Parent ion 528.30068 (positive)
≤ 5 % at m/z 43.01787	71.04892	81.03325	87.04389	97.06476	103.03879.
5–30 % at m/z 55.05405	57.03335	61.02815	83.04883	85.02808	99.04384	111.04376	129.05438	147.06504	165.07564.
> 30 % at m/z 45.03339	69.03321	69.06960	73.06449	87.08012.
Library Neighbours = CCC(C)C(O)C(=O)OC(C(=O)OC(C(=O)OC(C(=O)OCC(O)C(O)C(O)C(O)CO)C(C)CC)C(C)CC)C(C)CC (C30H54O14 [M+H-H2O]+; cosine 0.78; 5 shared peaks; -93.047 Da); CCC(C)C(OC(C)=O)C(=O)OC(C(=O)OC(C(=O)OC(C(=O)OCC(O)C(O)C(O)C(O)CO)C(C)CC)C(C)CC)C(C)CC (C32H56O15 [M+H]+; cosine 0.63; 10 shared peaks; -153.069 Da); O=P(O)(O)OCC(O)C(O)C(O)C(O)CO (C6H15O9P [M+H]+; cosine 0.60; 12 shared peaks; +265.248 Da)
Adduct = [M+NH4]+
Formula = C23H42O12
Groups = ester, alcohol
Smiles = CCC(C)C(O)C(=O)OC(C(=O)OC(C(=O)OCC(O)C(O)C(O)C(O)CO)C(C)CC)C(C)C
Instrument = Orbitrap ID-X
Collision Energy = NCE 60
